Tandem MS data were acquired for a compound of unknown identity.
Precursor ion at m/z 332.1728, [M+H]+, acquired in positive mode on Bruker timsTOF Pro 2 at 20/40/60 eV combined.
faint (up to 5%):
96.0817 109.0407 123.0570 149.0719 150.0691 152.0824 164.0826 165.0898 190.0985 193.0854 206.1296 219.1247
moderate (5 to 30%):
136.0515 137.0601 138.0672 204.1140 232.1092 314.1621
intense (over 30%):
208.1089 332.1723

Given [M+H]+, one obtains M = 332.1728 - 1.0073 = 331.1655 Da.
10 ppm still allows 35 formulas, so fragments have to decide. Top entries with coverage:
C16H21N5O3 +3.3 ppm, 100%
C10H22N9O2P +6.4 ppm, 100%
C11H19F2N9O -7.7 ppm, 99%
Parsimony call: C16H21N5O3 (+3.3 ppm, RDBE 9) beats C10H22N9O2P, which covers the fragments equally but needs more heteroatom kinds.
Proposed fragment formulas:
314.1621 C16H20N5O2+, loss of water (H2O)
208.1089 C10H14N3O2+, loss of C6H8N2O
204.1140 C11H14N3O+, loss of C5H8N2O2
149.0719 C8H9N2O+, loss of C8H13N3O2
138.0672 C6H8N3O+, loss of C10H14N2O2
136.0515 C6H6N3O+, loss of C10H16N2O2
Product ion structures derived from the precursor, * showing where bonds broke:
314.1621 *C1(Cc2nc(C3CC3)no2)CCCN(c2cc(OC)ncn2)C1
208.1089 *C1(O)CCCN(c2cc(OC)ncn2)C1
The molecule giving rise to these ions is COc1cc(N2CCCC(O)(Cc3nc(C4CC4)no3)C2)ncn1 (C16H21N5O3).
